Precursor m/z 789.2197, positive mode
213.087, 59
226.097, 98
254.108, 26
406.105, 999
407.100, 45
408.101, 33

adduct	[2M+Na]+
formula	C19H18ClN5O2
groups	aniline nitrogen, urea, benzene ring, aryl chloride
smiles	O=C1NCCN1Cc1ccccc1NCc1nnc(-c2ccc(Cl)cc2)o1
instrument	Bruker timsTOF Pro 2
collision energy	60 eV
ccs	274.1
